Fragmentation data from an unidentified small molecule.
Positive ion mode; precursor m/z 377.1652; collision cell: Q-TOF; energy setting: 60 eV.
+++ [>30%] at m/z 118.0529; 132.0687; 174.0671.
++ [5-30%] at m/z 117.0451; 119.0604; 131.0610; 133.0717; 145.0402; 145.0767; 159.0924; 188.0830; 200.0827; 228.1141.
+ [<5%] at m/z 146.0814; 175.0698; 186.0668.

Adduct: [M+H]+
Formula: C18H24N4O3S
Smiles: O=C(c1cccc2nccn12)N1CCCC(S(=O)(=O)NC2CCCC2)C1
